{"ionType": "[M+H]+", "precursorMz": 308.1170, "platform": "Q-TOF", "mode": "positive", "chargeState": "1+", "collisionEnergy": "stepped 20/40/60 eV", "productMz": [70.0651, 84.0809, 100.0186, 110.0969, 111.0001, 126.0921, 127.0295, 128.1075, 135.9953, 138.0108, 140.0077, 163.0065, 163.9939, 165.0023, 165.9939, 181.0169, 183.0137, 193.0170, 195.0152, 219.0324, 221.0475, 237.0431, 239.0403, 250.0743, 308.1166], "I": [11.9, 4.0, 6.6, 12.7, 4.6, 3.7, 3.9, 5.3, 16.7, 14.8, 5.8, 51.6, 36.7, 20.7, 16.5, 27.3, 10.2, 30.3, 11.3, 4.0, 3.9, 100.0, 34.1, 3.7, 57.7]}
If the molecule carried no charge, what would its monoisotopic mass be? 307.1088
Which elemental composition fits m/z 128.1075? C7H14NO+
Best-fit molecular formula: C15H18ClN3O2
Unsaturation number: 8
Which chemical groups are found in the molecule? alcohol, tertiary amine, benzene ring, pyrimidine, aryl chloride
Structure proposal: CN(CC(O)Cn1cnc2c(Cl)cccc2c1=O)C1CC1
